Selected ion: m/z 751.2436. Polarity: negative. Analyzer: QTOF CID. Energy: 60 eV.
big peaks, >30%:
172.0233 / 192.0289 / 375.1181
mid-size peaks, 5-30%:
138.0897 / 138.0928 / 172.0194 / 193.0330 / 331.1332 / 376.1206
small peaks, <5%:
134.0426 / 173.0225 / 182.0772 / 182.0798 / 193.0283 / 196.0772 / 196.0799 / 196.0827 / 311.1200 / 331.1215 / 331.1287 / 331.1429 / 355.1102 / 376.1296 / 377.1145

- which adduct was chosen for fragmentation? [2M-H]-
- Determine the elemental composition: C19H21FN2O3S
- Which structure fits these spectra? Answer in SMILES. O=C(O)CCC1CCCCN1C(=O)c1csc(Cc2ccccc2F)n1
